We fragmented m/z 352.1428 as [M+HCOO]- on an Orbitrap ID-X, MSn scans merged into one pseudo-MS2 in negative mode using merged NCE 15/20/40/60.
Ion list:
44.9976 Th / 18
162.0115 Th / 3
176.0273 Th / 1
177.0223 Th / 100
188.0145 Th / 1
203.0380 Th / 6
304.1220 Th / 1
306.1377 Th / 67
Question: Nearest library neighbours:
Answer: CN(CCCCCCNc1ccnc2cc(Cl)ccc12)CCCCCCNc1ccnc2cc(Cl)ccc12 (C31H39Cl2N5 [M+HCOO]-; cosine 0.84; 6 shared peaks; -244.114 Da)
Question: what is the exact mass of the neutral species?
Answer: 307.1451
Question: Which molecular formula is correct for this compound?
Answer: C16H22ClN3O
Question: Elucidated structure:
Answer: CC(CCCNCCO)Nc1ccnc2cc(Cl)ccc12
Question: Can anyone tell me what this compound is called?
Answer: Cletoquine
